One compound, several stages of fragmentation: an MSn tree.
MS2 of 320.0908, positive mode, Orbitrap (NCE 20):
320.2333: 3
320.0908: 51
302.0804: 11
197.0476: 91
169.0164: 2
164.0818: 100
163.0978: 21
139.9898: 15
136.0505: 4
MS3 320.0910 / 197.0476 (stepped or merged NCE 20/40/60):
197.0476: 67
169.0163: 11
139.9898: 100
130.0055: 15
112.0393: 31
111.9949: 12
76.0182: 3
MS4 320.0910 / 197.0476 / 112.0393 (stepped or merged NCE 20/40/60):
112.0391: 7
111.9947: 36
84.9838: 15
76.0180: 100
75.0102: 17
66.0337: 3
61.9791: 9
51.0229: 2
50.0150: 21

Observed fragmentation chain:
C14H15ClN5O2+, minus C5H5N3O gives C9H10ClN2O+
Which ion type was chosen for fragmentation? [M+H]+
Formula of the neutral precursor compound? C14H14ClN5O2
SMILES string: N(CCCNC(=O)c1cccnc1Cl)C(=O)c1cnccn1
